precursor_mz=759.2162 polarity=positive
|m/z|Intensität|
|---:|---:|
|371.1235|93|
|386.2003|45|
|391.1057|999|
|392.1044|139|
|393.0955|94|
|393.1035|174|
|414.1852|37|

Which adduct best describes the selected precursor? [2M+Na]+
Anyone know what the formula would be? C17H21ClN2O5
Which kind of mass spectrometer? Bruker timsTOF Pro 2
Energy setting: 20 eV
Collision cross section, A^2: 264.4
